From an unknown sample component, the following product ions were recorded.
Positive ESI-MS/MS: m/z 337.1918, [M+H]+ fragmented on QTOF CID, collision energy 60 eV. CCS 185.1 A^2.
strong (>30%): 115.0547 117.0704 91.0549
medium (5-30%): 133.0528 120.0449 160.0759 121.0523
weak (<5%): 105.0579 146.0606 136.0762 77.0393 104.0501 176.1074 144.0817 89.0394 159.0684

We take [M+H]+, so the intact neutral weighs 337.1918 - 1.0073 = 336.1845 Da.
For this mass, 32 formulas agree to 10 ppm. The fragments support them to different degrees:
C18H25FN2O3 -1.2 ppm, 100%
C21H24N2O2 +2.2 ppm, 100%
C14H21FN8O +6.8 ppm, 100%
C18H28N2O2S -7.8 ppm, 100%
Candidate C21H24N2O2 preferred (+2.2 ppm, RDBE 11); candidates such as C18H25FN2O3 achieve the same coverage only with more heteroatom kinds.
Given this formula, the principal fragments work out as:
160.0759 C10H10NO+, loss of C11H15NO
133.0528 C8H7NO+, loss of C13H18NO
121.0523 C7H7NO+, loss of C14H18NO
120.0449 C7H6NO+, loss of C14H19NO
117.0704 C9H9+, loss of C12H16N2O2
115.0547 C9H7+, loss of C12H18N2O2
105.0579 C7H7N+, loss of C14H18NO2
91.0549 C7H7+, loss of C14H18N2O2
Formula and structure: C21H24N2O2; COc1ccccc1N1CCC(NC(=O)C2(c3ccccc3)CC2)C1
